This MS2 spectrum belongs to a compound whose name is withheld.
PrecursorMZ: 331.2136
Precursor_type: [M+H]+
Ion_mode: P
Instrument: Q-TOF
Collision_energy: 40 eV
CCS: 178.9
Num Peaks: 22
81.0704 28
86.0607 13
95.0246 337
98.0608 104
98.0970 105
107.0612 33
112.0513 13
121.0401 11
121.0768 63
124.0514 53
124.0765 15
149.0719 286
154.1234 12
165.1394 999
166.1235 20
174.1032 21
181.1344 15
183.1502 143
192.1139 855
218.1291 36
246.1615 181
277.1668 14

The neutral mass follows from [M+H]+ as 331.2136 - 1.0073 = 330.2063 Da.
Formula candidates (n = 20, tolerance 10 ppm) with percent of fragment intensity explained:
C9H28FN8O2P +1.9 ppm, 65%
C18H26N4O2 +2.3 ppm, 99%
C11H23FN10O +6.9 ppm, 99%
Result: C18H26N4O2 (+2.3 ppm, RDBE 8). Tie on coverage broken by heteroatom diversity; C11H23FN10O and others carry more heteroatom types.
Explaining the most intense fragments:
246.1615 C14H20N3O+, loss of C4H7NO
192.1139 C10H14N3O+, loss of C8H13NO
183.1502 C10H19N2O+, loss of C8H8N2O
165.1394 C10H17N2+, loss of C8H10N2O2
149.0719 C8H9N2O+, loss of C10H18N2O
98.0970 C6H12N+, loss of C12H15N3O2
95.0246 C4H3N2O+, loss of C14H24N2O
The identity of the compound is O=C1CCCN1CC1CCCCN1C(=O)c1ccnn1C1CCC1, formula C18H26N4O2.
A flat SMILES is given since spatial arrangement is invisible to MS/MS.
